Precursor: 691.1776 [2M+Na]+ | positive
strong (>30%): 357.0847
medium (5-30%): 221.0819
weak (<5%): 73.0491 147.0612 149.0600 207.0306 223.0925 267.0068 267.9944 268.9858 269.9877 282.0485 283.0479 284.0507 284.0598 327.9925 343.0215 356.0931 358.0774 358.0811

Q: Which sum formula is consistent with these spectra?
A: C14H14F4N2O3
Q: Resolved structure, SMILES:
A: NC(=O)C1(O)CCCN(C(=O)c2cc(F)cc(C(F)(F)F)c2)C1
Q: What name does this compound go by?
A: 1-[3-fluoro-5-(trifluoromethyl)benzoyl]-3-hydroxypiperidine-3-carboxamide
Q: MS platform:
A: Bruker timsTOF Pro 2
Q: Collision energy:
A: 60 eV
Q: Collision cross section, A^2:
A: 241.2
